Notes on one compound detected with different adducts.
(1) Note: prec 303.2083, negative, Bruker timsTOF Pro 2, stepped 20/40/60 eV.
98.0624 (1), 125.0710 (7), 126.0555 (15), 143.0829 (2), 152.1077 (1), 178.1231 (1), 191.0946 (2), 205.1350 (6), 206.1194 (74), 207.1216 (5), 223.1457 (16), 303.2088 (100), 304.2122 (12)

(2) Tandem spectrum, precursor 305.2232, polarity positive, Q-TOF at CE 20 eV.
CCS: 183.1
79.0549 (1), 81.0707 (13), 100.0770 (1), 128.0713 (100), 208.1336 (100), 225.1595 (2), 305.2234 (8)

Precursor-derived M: 304.2156 from 303.2083 as [M-H]-; 304.2159 from 305.2232 as [M+H]+.
1. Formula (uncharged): C18H28N2O2
2. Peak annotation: from the [M-H]- precursor, 223.1457 C12H19N2O2-; 206.1194 C12H16NO2-; 205.1350 C12H17N2O-; 126.0555 C6H8NO2-; 125.0710 C6H9N2O-
3. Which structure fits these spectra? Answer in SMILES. C(=O)(NC1C=CCCC1)C(C)C(C)C(=O)NC1C=CCCC1
